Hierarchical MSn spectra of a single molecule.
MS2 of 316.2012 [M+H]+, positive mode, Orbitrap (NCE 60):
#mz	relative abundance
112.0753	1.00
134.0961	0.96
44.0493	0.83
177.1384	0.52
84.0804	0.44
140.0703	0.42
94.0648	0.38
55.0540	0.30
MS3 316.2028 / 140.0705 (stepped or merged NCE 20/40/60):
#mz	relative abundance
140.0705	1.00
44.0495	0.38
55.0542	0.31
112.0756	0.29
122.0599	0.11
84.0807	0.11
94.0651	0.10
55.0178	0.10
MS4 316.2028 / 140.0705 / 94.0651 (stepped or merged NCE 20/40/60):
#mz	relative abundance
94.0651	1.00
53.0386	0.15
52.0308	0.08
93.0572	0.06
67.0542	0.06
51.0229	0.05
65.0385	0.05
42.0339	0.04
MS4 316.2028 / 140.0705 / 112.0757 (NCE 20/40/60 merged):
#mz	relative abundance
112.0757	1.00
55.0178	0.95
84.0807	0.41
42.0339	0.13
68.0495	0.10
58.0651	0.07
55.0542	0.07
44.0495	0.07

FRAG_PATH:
C18H26N3O2+, minus C11H16N2 gives C7H10NO2+, minus CH2O2 gives C6H8N+
C18H26N3O2+, minus C11H16N2 gives C7H10NO2+, minus CO gives C6H10NO+
formula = C18H25N3O2
smiles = CN1CCC(C(=O)N2CCC(Cc3cccnc3)CC2)CC1=O
